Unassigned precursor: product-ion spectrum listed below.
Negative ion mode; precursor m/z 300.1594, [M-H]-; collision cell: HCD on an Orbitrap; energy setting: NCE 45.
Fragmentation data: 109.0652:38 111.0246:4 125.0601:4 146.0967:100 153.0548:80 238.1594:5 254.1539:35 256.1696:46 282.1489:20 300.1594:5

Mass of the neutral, [M-H]- basis: 300.1594 + 1.0073 = 301.1667 Da
Even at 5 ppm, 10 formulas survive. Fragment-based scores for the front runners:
C12H24N5O2P -0.3 ppm, 73%
C13H24ClN5O -0.9 ppm, 72%
C8H21F2N7O3 -2.4 ppm, 62%
C18H23NO3 -3.7 ppm, 99%
For C18H23NO3, m/z 238.1594 corresponds to C17H20N-; C12H24N5O2P offers no such fragment.
The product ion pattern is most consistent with C18H23NO3 (mass error -3.7 ppm, RDBE 8).
Proposed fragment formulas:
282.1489 C18H20NO2-, loss of water (H2O)
256.1696 C17H22NO-, loss of carbon dioxide (CO2)
254.1539 C17H20NO-, loss of formic acid (or H2O + CO) (CH2O2)
238.1594 C17H20N-, loss of CH2O3
153.0548 C8H9O3-, loss of C10H13N
146.0967 C10H12N-, loss of C8H10O3
125.0601 C7H9O2-, loss of C11H13NO
109.0652 C7H9O-, loss of C11H13NO2
Substructure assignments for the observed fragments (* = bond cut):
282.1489 *C(=O)C1CCCCC1C(=O)Nc1cccc2c1CCCC2
256.1696 *C1CCCCC1C(=O)Nc1cccc2c1CCCC2
254.1539 *C1CCCCC1C(=O)Nc1cccc2c1CCCC2
153.0548 *C(=O)C1CCCCC1C(=O)O
Structure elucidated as C1(C(=O)Nc2cccc3c2CCCC3)CCCCC1C(=O)O; its formula is C18H23NO3.
